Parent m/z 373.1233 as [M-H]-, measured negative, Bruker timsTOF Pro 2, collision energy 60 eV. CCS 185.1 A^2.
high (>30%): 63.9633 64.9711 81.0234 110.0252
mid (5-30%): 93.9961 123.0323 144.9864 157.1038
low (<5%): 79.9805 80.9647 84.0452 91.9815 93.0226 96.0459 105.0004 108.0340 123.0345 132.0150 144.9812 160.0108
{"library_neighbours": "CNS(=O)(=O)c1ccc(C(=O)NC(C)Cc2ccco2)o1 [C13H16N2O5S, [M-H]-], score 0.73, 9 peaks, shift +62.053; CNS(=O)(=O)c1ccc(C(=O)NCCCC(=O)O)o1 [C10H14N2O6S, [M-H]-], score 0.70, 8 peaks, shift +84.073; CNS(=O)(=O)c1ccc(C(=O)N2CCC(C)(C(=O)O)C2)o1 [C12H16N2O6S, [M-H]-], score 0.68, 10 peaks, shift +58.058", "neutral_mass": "374.1300", "candidate_formulas": "C19H22N2O4S (+1.5 ppm), C16H20F6O3 (-2.9 ppm), C15H26F3O3PS (+3.6 ppm); 115 CHNOPSFCl formulas within 10 ppm", "formula": "C19H22N2O4S", "precursor_ion": "C19H21N2O4S-", "rdbe": "10", "smiles": "CNS(=O)(=O)c1ccc(C(=O)N2CC3CCCCC32c2ccccc2)o1"}
